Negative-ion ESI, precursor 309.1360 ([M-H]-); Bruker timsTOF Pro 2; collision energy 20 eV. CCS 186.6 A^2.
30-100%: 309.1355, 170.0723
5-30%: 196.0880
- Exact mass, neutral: 310.1430
- Predicted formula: C17H18N4O2
- Key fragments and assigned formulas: 196.0880 C12H10N3-; 170.0723 C10H8N3-
- Best-matching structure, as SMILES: CC(C)N1C(=O)CC(Nc2ccnc(-c3ccccc3)n2)C1=O
